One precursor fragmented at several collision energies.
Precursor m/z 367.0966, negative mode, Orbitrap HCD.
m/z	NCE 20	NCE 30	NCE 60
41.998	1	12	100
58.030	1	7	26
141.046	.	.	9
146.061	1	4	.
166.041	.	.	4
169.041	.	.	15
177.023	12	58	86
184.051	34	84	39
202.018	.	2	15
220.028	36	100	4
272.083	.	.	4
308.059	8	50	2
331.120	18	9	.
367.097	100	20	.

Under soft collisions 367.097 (C19H16ClN4O2-) leads; under hard collisions 41.998 (CNO-) leads.
ADDUCT	[M-H]-
FRAGMENTS	331.120 C19H15N4O2-, 308.059 C17H11ClN3O-, 220.028 C10H7ClN3O-, 202.018 C10H5ClN3-, 184.051 C10H6N3O-, 177.023 C9H6ClN2-, 169.041 C10H5N2O-, 58.030 C2H4NO-
FORMULA	C19H17ClN4O2
SMILES	NC(=O)CC(NC(=O)c1cn[nH]c1-c1ccccc1Cl)c1ccccc1
